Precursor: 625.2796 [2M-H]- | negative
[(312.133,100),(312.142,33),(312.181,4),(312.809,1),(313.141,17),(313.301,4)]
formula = C17H19N3O3
precursor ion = C34H37N6O6-
rdbe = 10
instrument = Bruker timsTOF Pro 2
collision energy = 20 eV
ccs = 247.5
